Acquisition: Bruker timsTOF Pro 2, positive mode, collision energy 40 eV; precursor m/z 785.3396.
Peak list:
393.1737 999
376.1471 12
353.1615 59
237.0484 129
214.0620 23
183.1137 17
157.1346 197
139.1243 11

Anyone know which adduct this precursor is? [2M+H]+. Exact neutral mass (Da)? 392.1660. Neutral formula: C19H22F2N4O3. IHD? 10. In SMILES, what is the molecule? C(=O)(c1c[nH]nc1-c1cccc(OC(F)F)c1)N1CCCC(CCC(N)=O)C1.
